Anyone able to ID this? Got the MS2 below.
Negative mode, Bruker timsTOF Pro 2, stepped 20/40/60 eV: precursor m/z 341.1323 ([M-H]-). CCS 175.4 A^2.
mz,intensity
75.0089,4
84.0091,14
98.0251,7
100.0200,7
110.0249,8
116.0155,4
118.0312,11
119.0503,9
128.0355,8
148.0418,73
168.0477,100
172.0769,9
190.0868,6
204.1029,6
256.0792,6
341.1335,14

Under [M-H]-, neutral M equals 341.1323 + 1.0073 = 342.1396 Da.
Taking C16H20F2N2O4 from the 65 candidates at 10 ppm (+1.4 ppm error, RDBE 7).
Working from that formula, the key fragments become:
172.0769 C11H10NO-, loss of C5H9F2NO3
168.0477 C5H8F2NO3-, loss of C11H11NO
148.0418 C5H7FNO3-, loss of C11H12FNO
119.0503 C8H7O-, loss of C8H12F2N2O3
118.0312 C4H5FNO2-, loss of C12H14FNO2
110.0249 C5H4NO2-, loss of C11H15F2NO2
84.0091 C3H2NO2-, loss of C13H17F2NO2
Cleaved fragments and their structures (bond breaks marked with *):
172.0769 *CC(=O)N(CC)C(*)c1ccccc1
168.0477 *OC(*)C(=O)NCC(F)(F)CO
We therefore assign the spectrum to CCN1C(=O)COC(C(=O)NCC(F)(F)CO)C1c1ccccc1, a compound of formula C16H20F2N2O4.
